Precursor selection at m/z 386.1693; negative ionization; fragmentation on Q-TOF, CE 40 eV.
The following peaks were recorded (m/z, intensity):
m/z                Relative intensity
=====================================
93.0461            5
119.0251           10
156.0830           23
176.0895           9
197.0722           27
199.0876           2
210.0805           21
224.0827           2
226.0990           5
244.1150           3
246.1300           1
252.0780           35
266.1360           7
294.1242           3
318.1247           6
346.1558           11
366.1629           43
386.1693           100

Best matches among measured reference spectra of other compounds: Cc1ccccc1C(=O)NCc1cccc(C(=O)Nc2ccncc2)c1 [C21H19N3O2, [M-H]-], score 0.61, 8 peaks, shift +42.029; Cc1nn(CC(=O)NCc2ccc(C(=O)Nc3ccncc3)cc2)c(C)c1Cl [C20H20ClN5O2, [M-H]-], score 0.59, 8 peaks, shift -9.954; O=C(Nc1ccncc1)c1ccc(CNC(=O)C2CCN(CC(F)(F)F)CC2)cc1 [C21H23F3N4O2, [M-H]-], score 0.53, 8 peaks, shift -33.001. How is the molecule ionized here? [M-H]-. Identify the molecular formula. C21H23F2N3O2. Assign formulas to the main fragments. 366.1629 C21H21FN3O2-, 346.1558 C21H20N3O2-, 252.0780 C14H10N3O2-, 197.0722 C12H9N2O-, 156.0830 C8H11FNO-. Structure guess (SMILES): CC1(C(=O)NCc2ccc(C(=O)Nc3ccncc3)cc2)CCC(F)(F)CC1.
